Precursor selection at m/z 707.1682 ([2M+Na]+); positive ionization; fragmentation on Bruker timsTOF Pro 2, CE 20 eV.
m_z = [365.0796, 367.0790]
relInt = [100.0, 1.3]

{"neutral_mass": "342.0899", "formula": "C15H14N6O2S"}
